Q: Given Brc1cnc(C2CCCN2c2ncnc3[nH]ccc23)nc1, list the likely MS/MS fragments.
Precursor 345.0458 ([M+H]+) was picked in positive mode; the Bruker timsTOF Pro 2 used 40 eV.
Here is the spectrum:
30-100%: 147.067 [C7H7N4+]	187.098 [C10H11N4+]	210.987 [C8H8BrN2+]	345.046 [C14H14BrN6+]
5-30%: 118.041 [C6H4N3+]	132.069 [C8H8N2+]	135.067 [C6H7N4+]	158.955 [C4H4BrN2+]	173.083 [C9H9N4+]	195.963 [C7H5BrN2+]	265.120 [C14H13N6+]	275.988
